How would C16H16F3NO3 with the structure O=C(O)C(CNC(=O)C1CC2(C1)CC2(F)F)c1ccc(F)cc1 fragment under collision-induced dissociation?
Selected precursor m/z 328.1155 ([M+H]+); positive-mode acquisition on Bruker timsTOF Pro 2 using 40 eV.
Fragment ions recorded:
mass/charge | Abundance
77.0197 | 50
77.0385 | 212
95.0290 | 65
97.0449 | 999
101.0383 | 30
109.0456 | 22
117.0513 | 138
118.0653 | 82
121.0451 | 282
125.0400 | 25
138.0719 | 646
145.0464 | 52
166.0669 | 75
CCS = 167.1
